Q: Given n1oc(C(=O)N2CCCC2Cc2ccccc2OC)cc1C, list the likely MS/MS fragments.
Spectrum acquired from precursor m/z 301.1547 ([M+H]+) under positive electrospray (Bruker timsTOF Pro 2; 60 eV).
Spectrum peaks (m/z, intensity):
small peaks, 0-5%	117.071 [C9H9+], 121.067 [C8H9O+], 128.063 [C10H8+], 131.050 [C9H7O+], 159.081 [C11H11O+]
mid-size peaks, 5-30%	82.030 [C4H4NO+], 110.025 [C5H4NO2+]
big peaks, 30-100%	91.055 [C7H7+]
Collision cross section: 162.7
